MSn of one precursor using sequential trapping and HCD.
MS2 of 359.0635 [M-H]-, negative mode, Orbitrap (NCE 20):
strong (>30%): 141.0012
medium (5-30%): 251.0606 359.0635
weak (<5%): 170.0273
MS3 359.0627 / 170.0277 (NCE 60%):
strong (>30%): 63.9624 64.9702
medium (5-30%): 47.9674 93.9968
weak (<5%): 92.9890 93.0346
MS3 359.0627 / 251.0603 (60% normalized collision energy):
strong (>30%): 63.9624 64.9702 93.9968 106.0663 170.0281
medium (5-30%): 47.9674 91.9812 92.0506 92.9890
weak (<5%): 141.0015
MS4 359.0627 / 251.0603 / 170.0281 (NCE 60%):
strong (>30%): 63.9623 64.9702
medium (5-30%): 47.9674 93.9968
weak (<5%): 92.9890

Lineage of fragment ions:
C13H13F2N4O4S-, minus C6H5F2N3O2 gives C7H8NO2S-
C13H13F2N4O4S-, minus C3H2F2O2 gives C10H11N4O2S-, minus C3H3N3 gives C7H8NO2S-
Formula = C13H14F2N4O4S
Smiles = CN(Cc1ncnn1CC(F)F)S(=O)(=O)c1ccc(C(=O)O)cc1
